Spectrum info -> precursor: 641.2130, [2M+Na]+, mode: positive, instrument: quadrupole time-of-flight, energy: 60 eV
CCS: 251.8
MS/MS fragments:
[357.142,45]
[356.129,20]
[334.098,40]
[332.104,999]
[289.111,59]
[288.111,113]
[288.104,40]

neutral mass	309.1113
formula	C17H15N3O3
smiles	Cc1cccc(C(=O)Nc2ccc3c(ccn3CC(=O)O)c2)n1
